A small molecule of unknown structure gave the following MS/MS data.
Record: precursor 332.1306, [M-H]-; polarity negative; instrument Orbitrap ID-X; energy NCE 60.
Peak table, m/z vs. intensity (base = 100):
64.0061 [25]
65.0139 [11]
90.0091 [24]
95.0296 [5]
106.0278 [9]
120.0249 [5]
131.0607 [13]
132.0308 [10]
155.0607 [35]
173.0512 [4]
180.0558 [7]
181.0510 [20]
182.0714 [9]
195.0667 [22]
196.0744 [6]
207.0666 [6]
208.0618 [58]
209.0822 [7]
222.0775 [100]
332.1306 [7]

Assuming [M-H]-, what neutral mass results? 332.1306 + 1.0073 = 333.1379 Da.
How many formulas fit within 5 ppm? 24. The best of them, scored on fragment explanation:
C13H23F4NO2S -2.1 ppm, 62%
C14H19N7OS +2.1 ppm, 96%
C19H16FN5 -3.3 ppm, 100%
A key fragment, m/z 95.0296, matches C6H4F- derived from C19H16FN5 and has no counterpart in C14H19N7OS.
Formula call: C19H16FN5 | -3.3 ppm | RDBE 14
Fragment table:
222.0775 C12H8N5-, loss of C7H7F
209.0822 C12H9N4-, loss of C7H6FN
208.0618 C11H6N5-, loss of C8H9F
196.0744 C11H8N4-, loss of C8H7FN
195.0667 C11H7N4-, loss of C8H8FN
180.0558 C11H6N3-, loss of C8H9FN2
132.0308 C5H2N5-, loss of C14H13F
Substructure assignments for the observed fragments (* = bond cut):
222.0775 *Nc1ncnc2c1cnn2-c1ccccc1C
209.0822 *c1ncnc2c1cnn2-c1ccccc1C
208.0618 *Nc1ncnc2c1cnn2-c1ccccc1*
196.0744 *c1ccccc1-n1ncc2c(*)ncnc21
So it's Cc1ccccc1-n1ncc2c(NCc3ccc(F)cc3)ncnc21, which fits C19H16FN5.
